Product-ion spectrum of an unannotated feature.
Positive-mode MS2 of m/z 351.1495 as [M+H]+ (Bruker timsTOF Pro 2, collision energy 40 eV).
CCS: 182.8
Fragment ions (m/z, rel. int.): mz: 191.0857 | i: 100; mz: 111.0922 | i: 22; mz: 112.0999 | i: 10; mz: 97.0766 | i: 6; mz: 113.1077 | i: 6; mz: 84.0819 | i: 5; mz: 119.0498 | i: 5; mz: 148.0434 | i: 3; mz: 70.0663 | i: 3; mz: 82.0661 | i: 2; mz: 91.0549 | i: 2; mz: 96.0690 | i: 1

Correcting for [M+H]+, the parent compound comes out at 351.1495 - 1.0073 = 350.1422 Da.
formula_candidates=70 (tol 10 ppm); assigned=C16H22N4O3S; error=+2.7 ppm; rdbe=8
Explained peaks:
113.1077 C6H13N2+, loss of C10H10N2O3S
112.0999 C6H12N2+, loss of C10H11N2O3S
111.0922 C6H11N2+, loss of C10H12N2O3S
97.0766 C5H9N2+, loss of C11H14N2O3S
84.0819 C5H10N+, loss of C11H13N3O3S
Top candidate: (2S)-1-methanesulfonyl-2-methyl-4-{[5-(2-methylphenyl)-1,2,4-oxadiazol-3-yl]methyl}piperazine, C16H22N4O3S, SMILES Cc1ccccc1-c1nc(CN2CCN(S(C)(=O)=O)C(C)C2)no1
